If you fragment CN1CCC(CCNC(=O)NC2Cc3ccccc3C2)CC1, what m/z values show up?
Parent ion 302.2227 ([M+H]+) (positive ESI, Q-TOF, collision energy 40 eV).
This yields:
126.128	100	C8H16N+
169.134	80	C9H17N2O+
117.071	23	C9H9+
115.055	3	C9H7+
98.097	2	C6H12N+
112.113	2	C7H14N+
Ion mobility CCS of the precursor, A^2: 175.6
